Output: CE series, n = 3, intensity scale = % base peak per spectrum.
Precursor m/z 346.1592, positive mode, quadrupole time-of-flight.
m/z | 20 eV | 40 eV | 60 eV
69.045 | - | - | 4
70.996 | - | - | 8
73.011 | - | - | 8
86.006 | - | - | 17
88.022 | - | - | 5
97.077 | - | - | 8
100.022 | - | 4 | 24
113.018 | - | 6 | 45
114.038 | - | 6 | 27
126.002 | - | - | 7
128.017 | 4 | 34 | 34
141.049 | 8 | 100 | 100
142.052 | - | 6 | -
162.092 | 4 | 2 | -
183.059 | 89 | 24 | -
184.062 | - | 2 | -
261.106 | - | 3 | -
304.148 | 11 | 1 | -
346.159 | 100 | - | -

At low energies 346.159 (C18H24N3O2S+) dominates the spectrum; 141.049 (C6H9N2S+) does so at high energies.
Which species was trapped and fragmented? [M+H]+
Annotate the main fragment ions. 304.148 C16H22N3OS+; 183.059 C8H11N2OS+; 141.049 C6H9N2S+; 113.018 C4H5N2S+; 100.022 C4H6NS+; 86.006 C3H4NS+
Candidate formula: C18H23N3O2S
Identify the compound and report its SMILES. CCN(C(C)=O)c1nc(CN2CCOc3ccc(C)cc3C2)cs1
